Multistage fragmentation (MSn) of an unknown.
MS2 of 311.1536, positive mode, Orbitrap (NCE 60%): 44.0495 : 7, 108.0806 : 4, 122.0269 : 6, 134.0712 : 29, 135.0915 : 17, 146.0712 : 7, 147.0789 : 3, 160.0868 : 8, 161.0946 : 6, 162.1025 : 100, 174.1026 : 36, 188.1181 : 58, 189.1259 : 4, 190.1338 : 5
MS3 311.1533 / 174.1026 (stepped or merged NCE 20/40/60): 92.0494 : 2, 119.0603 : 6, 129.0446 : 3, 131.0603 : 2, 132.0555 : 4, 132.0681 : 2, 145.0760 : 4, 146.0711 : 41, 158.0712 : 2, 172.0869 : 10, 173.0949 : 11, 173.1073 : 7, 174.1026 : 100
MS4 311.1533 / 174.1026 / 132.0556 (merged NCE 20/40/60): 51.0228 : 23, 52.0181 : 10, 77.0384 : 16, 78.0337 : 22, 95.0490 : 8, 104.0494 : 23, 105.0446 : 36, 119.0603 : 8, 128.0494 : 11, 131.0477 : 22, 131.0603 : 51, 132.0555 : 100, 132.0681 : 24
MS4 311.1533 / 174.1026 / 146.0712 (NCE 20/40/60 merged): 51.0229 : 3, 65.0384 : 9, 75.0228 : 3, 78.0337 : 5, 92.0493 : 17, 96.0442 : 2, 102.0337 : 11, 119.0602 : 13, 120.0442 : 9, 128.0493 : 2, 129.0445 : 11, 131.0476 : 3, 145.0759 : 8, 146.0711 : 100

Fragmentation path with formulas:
C14H23N4O2S+, minus C4H11NO2S gives C10H12N3+, minus C3H6 gives C7H6N3+
C14H23N4O2S+, minus C4H11NO2S gives C10H12N3+, minus C2H4 gives C8H8N3+
{"adduct": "[M+H]+", "formula": "C14H22N4O2S", "smiles": "S(C)(=O)(=O)N(C)CC1CN(c2ncnc3c2CCCC3)C1"}
